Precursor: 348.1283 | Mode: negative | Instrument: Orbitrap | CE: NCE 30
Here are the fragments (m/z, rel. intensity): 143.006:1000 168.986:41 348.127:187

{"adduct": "[M-H]-", "candidate_formulas": "C18H21ClFN3O (-0.4 ppm), C15H24FNO5S (-1.0 ppm), C12H22F3NO7 (+2.1 ppm), C14H22F2N3O3P (-3.2 ppm), C11H18ClF2N9 (+4.0 ppm); 30 CHNOPSFCl formulas within 5 ppm", "formula": "C18H21ClFN3O", "fragments": "143.006 C7H5ClF-", "smiles": "Cc1cc(NC(=O)Cc2ccc(F)c(Cl)c2)n(C2CCCCC2)n1"}
